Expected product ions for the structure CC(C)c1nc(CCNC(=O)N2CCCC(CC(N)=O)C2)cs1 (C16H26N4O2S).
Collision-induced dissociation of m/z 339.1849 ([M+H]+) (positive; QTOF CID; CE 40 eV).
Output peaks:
81.070 3 C6H9+
85.011 3
124.077 5 C7H10NO+
126.092 47 C7H12NO+
139.045 10 C7H9NS+
143.118 13 C7H15N2O+
152.072 2 C8H10NO2+
154.069 71 C8H12NS+
156.066 4
169.097 4 C8H13N2O2+
197.075 100 C9H13N2OS+
199.071 6
Ion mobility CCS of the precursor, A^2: 180.5
